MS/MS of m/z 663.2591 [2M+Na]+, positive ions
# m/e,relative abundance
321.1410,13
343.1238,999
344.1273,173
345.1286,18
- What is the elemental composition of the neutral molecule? C17H18F2N2O2
- MS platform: Bruker timsTOF Pro 2
- Which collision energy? 40 eV
- CCS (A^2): 243.1
